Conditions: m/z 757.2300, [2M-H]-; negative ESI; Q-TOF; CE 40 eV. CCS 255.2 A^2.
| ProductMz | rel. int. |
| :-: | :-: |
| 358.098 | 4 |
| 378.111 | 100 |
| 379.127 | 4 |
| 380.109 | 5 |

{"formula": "C15H20F3N3O3S"}
